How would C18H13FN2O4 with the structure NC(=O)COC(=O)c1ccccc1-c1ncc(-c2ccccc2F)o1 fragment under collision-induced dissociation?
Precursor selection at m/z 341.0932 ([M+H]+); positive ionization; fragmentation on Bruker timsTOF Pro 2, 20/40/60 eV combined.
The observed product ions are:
over 30%: [104.0260 [C7H4O+], 266.0616 [C16H9FNO2+]]
5 to 30%: [76.0308 [C6H4+], 123.0246, 341.0933 [C18H14FN2O4+]]
up to 5%: [183.0612, 190.0653 [C14H8N+], 211.0558]
Collision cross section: 174.5
